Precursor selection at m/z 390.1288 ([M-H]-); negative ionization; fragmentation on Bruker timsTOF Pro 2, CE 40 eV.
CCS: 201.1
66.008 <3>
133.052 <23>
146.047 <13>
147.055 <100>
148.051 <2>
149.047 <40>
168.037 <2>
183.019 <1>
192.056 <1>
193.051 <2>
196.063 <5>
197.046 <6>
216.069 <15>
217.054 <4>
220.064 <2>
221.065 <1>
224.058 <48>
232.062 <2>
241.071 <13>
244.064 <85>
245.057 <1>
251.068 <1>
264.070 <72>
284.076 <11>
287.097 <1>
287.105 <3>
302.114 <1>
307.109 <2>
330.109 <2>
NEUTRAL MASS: 391.1368
FORMULA: C17H16F3N7O
PRECURSOR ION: C17H15F3N7O-
FRAGMENTS: 264.070 C11H8F2N5O-, 244.064 C11H7FN5O-, 241.071 C10H8F3N4-, 224.058 C11H6N5O-, 197.046 C10H5N4O-, 196.063 C10H6N5-, 146.047 C6H4N5-, 66.008 C2N3-
GROUPS: pyridine; pyrrolidine; trifluoromethyl
SMILES: FC(F)(F)C1(c2nc(-c3nnc(C4CC4)[nH]3)no2)CCN(c2ccccn2)C1
